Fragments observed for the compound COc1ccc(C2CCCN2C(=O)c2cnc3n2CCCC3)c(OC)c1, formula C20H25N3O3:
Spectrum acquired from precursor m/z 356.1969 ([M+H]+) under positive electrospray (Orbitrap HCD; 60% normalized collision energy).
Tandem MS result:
149.0709 1.00 = C8H9N2O+ | 122.0837 0.43 = C7H10N2+ | 136.0995 0.29 | 175.0756 0.28 = C11H11O2+ | 123.0915 0.25 = C7H11N2+ | 164.0819 0.19 = C8H10N3O+ | 166.0976 0.14 = C8H12N3O+ | 167.0816 0.13
